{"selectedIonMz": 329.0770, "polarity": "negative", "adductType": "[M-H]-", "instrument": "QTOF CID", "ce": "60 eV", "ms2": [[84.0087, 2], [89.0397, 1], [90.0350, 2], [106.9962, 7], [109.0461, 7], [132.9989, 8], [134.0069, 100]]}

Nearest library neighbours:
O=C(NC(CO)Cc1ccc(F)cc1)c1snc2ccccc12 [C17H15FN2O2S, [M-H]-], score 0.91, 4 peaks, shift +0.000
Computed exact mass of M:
330.0838
Based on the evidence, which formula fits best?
C17H15FN2O2S
Exercise: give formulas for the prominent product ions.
134.0069 C7H4NS-, 132.9989 C7H3NS-, 109.0461 C7H6F-
Ring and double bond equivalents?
11
List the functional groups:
amide; alcohol; benzene ring; aryl fluoride
Connectivity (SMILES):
O=C(NC(CO)Cc1cccc(F)c1)c1snc2ccccc12
